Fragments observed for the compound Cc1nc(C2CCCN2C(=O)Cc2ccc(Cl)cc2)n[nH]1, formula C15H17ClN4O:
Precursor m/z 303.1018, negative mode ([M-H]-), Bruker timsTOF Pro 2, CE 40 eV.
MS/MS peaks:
(82.041,9%) <C3H4N3->,
(107.036,2%) <C4H3N4->,
(122.074,2%),
(123.067,4%) <C5H7N4->,
(150.996,6%) <C8H4ClO->,
(151.099,100%) <C7H11N4->
Ion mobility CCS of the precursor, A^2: 173.0
